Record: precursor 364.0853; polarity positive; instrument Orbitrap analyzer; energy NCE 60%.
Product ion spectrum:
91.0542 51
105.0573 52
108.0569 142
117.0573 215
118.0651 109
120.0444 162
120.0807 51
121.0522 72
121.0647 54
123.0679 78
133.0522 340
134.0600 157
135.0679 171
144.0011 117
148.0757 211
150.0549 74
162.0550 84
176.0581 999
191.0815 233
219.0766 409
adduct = [M+H]+
neutral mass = 363.0786
formula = C17H15ClFN3O3
smiles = c1ccc(NC(=O)c2ccc(OC)c(N3CCNC3=O)c2)c(Cl)c1F
